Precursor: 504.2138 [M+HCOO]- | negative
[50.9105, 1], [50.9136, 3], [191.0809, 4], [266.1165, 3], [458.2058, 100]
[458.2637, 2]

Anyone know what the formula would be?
C27H29N3O4
Deduced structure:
c1ccccc1CC(NC(=O)CNC(=O)c1ccc(C)cc1)C(=O)Nc1ccc(OCC)cc1
Instrument:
Orbitrap ID-X
Energy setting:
NCE 15%
